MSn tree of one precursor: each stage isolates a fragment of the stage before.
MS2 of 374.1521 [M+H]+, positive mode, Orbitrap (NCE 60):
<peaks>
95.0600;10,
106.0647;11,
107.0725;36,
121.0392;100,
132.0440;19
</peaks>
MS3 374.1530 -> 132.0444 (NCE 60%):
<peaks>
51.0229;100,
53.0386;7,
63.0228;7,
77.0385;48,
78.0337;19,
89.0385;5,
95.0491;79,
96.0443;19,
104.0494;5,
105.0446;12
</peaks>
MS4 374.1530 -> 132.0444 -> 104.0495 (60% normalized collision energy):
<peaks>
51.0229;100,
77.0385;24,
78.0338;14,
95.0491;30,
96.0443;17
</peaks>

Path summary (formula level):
C19H24N3O3S+ -(C11H18N2O2S)-> C8H6NO+ -(CO)-> C7H6N+
FORMULA	C19H23N3O3S
SMILES	O=C(Nc1cccnc1)Nc1cccc(CS(=O)(=O)C2CCCCC2)c1
